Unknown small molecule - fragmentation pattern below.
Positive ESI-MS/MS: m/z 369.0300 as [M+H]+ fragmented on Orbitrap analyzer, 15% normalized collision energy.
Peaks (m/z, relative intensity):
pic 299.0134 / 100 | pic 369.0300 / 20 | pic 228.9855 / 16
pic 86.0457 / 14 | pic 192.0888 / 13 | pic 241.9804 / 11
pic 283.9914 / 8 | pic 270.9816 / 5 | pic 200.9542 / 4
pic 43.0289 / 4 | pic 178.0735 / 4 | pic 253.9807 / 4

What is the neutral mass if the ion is [M+H]+? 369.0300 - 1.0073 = 368.0227 Da.
Elemental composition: C12H13BrN6O3, -1.4 ppm, RDBE 9.
Main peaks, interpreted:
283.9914 C11H11BrNO3+, loss of CH3N5
253.9807 C10H9BrNO2+, loss of C2H5N5O
241.9804 C9H9BrNO2+, loss of C3H5N5O
228.9855 C9H10BrO2+, loss of C3H4N6O
200.9542 C7H6BrO2+, loss of C5H8N6O
86.0457 CH4N5+, loss of C11H10BrNO3
Fragment-to-structure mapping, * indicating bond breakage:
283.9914 *N=Cc1cc(OCC)c(OC(C)=O)cc1Br
241.9804 *N=Cc1cc(OCC)c(O*)cc1Br
86.0457 *n1nnnc1N
Name: 4-{[(5-amino-1H-tetraazol-1-yl)imino]methyl}-5-bromo-2-ethoxyphenyl acetate; Formula: C12H13BrN6O3; SMILES: CCOc1cc(C=Nn2nnnc2N)c(Br)cc1OC(C)=O
